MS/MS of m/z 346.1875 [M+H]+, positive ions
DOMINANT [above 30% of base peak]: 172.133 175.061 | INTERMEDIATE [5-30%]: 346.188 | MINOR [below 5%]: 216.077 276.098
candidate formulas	C17H23N5O3 (+0.4 ppm), C15H25F2N5S (+1.0 ppm), C12H26F3N5OS (-2.3 ppm), C14H30ClF2N3S (-4.3 ppm); 20 CHNOPSFCl formulas within 5 ppm
formula	C17H23N5O3
fragments	175.061 C8H7N4O+; 172.133 C9H18NO2+
smiles	n1ccc(NC(=O)N2CC(C)OC3(CCOCC3)C2)n2nc(C)cc12
name	2-methyl-N-{2-methylpyrazolo[1,5-a]pyrimidin-7-yl}-1,9-dioxa-4-azaspiro[5.5]undecane-4-carboxamide
instrument	Orbitrap ID-X
collision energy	NCE 15
